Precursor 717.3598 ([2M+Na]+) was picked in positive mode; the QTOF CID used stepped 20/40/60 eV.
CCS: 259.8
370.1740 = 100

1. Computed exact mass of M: 347.1845
2. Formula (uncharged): C18H25N3O4
3. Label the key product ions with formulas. 370.1740 C18H25N3NaO4+
